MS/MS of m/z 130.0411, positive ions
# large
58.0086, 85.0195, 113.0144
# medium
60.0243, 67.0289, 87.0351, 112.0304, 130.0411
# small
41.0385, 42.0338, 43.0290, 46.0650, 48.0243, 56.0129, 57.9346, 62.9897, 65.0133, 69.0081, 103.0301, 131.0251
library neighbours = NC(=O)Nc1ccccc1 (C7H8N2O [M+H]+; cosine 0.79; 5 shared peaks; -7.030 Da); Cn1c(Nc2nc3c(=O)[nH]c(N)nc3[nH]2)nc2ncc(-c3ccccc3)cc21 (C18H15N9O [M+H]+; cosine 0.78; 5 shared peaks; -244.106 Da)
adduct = [M+H]+
formula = C4H4FN3O
class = Pyrimidines and pyrimidine derivatives
name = 5-Fluorocytosine
smiles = Nc1[nH]c(=O)ncc1F
instrument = Orbitrap ID-X
collision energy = 60% (normalized)
